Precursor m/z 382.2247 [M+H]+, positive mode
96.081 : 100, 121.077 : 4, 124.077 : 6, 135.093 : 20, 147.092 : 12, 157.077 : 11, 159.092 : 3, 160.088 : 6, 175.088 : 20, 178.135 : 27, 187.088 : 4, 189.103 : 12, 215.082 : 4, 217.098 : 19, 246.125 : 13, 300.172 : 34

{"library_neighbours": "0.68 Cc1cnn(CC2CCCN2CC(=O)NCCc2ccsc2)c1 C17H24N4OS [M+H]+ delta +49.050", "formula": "C21H27N5O2", "fragments": "300.172 C17H22N3O2+; 246.125 C13H16N3O2+; 217.098 C12H13N2O2+; 189.103 C11H13N2O+; 178.135 C10H16N3+; 175.088 C10H11N2O+; 135.093 C8H11N2+; 96.081 C6H10N+", "smiles": "Cc1cnn(C2CCN(CC(=O)N3c4ccccc4NC(=O)CC3C)CC2)c1", "instrument": "Bruker timsTOF Pro 2", "collision_energy": "40 eV", "ccs": "195.3"}
